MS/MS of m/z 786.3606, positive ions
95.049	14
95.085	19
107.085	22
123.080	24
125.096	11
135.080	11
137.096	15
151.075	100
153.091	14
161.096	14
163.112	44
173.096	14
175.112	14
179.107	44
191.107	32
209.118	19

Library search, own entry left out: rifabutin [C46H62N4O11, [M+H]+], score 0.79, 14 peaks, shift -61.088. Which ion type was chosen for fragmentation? [M+H]+. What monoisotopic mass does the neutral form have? 785.3524. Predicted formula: C43H51N3O11. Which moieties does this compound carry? ester; lactam; ketone; phenol; alcohol; methoxy; benzene ring. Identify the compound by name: Rifaximin. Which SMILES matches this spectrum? COC1C=COC2(C)Oc3c(C)c(O)c4c(O)c(c5c(nc6cc(C)ccn65)c4c3C2=O)NC(=O)C(C)=CC=CC(C)C(O)C(C)C(O)C(C)C(OC(C)=O)C1C. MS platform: Orbitrap ID-X. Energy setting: NCE 20.
